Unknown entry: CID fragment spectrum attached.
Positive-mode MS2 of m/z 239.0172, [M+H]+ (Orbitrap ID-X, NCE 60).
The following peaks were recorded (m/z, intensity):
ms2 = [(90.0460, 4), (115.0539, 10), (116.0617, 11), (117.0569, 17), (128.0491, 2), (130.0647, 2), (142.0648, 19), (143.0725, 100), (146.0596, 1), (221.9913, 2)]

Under [M+H]+, neutral M equals 239.0172 - 1.0073 = 238.0099 Da.
The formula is C10H11BrN2 (-2.7 ppm, RDBE 6).
Top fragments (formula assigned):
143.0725 C10H9N+, loss of BrH3N
142.0648 C10H8N+, loss of BrH4N
117.0569 C8H7N+, loss of C2H5BrN
115.0539 C9H7+, loss of CH5BrN2
Structural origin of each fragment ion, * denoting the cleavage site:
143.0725 *CCc1c[nH]c2cc(*)ccc12
142.0648 *CCc1c[nH]c2cc(*)ccc12
117.0569 *c1ccc2c(*)c[nH]c2c1
Biosynthetic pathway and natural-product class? Alkaloids > Tryptophan alkaloids > Simple indole alkaloids
Isolated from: Didemnum candidum
Compound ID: 2-(6-bromo-1H-indol-3-yl)ethanamine; molecular formula C10H11BrN2; SMILES NCCc1c[nH]c2cc(Br)ccc12
